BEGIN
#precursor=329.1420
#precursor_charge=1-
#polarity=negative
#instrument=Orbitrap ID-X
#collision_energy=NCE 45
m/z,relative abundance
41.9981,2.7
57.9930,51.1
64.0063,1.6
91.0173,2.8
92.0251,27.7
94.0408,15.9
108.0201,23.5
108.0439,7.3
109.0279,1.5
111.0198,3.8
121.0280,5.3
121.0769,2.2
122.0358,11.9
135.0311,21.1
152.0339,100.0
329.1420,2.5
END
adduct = [M-H]-
formula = C17H19FN4O2
smiles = C1(Nc2ncc(C(=O)NO)cn2)(c2cccc(F)c2)CCCCC1
